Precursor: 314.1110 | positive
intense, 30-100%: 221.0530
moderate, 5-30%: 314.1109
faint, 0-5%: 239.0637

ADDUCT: [M+H]+
FORMULA: C17H13F2N3O
FRAGMENTS: 221.0530 C11H7F2N2O+
SMILES: C#CCN(CC#C)C(=O)c1cc(C)n(-c2ccc(F)cc2F)n1
INSTRUMENT: Bruker timsTOF Pro 2
COLLISION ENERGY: 20 eV
CCS: 170.0
